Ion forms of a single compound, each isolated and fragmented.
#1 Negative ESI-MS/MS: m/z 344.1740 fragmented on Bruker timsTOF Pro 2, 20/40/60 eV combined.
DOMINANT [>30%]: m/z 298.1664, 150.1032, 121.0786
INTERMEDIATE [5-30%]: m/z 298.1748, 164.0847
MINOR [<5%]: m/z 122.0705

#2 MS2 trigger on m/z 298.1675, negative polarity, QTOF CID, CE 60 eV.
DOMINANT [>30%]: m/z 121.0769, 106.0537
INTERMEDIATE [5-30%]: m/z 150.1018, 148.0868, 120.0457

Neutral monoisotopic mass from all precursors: 299.1758 from 344.1740 as [M+HCOO]-; 299.1748 from 298.1675 as [M-H]-.
1. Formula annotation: C16H21N5O
2. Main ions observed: from the [M+HCOO]- precursor, 298.1664 C16H20N5O-, 150.1032 C8H12N3-, 121.0786 C7H9N2-
3. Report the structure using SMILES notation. O=C(C1CCc2cn[nH]c2C1)N1CCC(c2c[nH]cn2)CC1
